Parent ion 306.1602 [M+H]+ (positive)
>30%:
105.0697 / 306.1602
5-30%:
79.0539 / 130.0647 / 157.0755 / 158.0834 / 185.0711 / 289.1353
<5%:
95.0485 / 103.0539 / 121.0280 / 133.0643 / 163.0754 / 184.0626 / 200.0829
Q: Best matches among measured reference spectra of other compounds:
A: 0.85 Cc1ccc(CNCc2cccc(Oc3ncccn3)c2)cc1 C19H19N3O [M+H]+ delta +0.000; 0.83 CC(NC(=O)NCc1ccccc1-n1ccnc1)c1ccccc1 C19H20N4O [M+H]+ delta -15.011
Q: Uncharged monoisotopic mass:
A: 305.1528
Q: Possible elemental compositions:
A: C19H19N3O (+0.4 ppm), C11H21ClFN7 (-0.6 ppm), C13H24ClF4N (-1.4 ppm), C11H23N5O3S (+2.5 ppm), C8H22ClF2N7O (-4.3 ppm); 10 CHNOPSFCl formulas within 5 ppm
Q: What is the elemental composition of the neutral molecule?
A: C19H19N3O
Q: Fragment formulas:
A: 200.0829 C11H10N3O+; 185.0711 C11H9N2O+; 158.0834 C10H10N2+; 157.0755 C10H9N2+; 130.0647 C9H8N+; 105.0697 C8H9+; 103.0539 C8H7+; 79.0539 C6H7+
Q: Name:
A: N-{[4-(1H-IMIDAZOL-1-YL)PHENYL]METHYL}-2,5-DIMETHYLBENZAMIDE
Q: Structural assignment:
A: Cc1ccc(C)c(C(=O)NCc2ccc(-n3ccnc3)cc2)c1
Q: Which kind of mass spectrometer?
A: Orbitrap ID-X
Q: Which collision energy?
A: stepped or merged NCE 20/30/60
